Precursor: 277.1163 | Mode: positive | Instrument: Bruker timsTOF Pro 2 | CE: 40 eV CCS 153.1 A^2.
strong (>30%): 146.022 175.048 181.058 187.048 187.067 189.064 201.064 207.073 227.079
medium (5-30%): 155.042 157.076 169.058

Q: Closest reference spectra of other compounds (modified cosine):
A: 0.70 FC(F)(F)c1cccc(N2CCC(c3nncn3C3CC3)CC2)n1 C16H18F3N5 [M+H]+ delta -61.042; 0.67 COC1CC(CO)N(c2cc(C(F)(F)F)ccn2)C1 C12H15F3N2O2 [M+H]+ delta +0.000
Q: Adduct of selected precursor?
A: [M+H]+
Q: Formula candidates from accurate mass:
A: C13H19F2O2P (-0.2 ppm), C12H15F3N2O2 (+1.7 ppm), C9H16F4N2O3 (-2.5 ppm), C15H14F2N2O (+5.8 ppm), C12H18F2N2OS (-6.4 ppm); 22 CHNOPSFCl formulas within 10 ppm
Q: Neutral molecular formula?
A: C12H15F3N2O2
Q: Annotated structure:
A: COC1CC(CO)N(c2cccc(C(F)(F)F)n2)C1
Q: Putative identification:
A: [(2S,4R)-4-methoxy-1-[6-(trifluoromethyl)pyridin-2-yl]pyrrolidin-2-yl]methanol
